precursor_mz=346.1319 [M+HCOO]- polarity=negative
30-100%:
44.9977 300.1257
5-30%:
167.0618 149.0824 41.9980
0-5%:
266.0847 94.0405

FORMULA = C15H16FN5O
PRECURSOR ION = C16H17FN5O3-
FRAGMENTS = 300.1257 C15H15FN5O-, 41.9980 CNO-
SMILES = O=C(NCc1ccc(F)cc1)NC1CN(c2cnccn2)C1
INSTRUMENT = Orbitrap ID-X
COLLISION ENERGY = NCE 20%
